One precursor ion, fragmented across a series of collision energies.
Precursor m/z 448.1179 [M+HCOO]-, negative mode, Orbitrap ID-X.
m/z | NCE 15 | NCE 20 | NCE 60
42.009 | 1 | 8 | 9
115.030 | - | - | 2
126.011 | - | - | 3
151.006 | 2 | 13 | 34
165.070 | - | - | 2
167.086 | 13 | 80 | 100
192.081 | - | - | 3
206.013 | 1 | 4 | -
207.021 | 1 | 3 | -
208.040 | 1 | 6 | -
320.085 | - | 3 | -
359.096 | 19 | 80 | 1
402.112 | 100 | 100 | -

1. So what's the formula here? C22H18ClN5O
2. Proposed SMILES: O=C(NCc1nnnn1-c1ccc(Cl)cc1)C(c1ccccc1)c1ccccc1
